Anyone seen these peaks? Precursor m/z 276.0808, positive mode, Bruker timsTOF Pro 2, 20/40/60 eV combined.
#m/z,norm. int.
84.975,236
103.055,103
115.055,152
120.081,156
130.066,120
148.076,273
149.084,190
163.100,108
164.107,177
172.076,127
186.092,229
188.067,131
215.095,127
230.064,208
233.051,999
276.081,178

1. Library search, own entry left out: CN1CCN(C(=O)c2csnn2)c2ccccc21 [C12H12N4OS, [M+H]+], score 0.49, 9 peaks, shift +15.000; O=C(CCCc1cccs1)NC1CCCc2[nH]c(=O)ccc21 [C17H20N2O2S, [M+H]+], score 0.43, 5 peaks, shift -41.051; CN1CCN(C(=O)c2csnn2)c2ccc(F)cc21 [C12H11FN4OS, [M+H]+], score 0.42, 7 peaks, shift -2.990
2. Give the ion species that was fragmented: [M+H]+
3. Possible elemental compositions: C10H14FN3O3S (-1.7 ppm), C13H13N3O2S (+2.5 ppm), C15H11F2NO2 (-8.2 ppm), C9H19ClFNO3S (-8.3 ppm); 34 CHNOPSFCl formulas within 10 ppm
4. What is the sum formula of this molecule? C13H13N3O2S
5. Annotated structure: COc1ccc2c(c1NC(=O)c1csnn1)CCC2
